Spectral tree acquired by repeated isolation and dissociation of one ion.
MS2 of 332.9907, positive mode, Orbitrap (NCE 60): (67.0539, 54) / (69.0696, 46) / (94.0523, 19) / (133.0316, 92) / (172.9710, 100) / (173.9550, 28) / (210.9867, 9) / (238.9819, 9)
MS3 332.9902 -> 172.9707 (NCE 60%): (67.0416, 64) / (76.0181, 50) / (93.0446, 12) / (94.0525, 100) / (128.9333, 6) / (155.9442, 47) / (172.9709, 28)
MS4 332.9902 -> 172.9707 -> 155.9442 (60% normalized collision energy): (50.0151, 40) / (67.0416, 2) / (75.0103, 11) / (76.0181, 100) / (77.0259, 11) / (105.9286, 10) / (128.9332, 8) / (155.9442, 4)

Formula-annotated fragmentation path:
C11H14BrN2O3S+ -(C6H8O3S)-> C5H6BrN2+ -(H3N)-> C5H3BrN+
ADDUCT	[M+H]+
FORMULA	C11H13BrN2O3S
SMILES	O=C(CC1CCS(=O)(=O)C1)Nc1ccc(Br)cn1
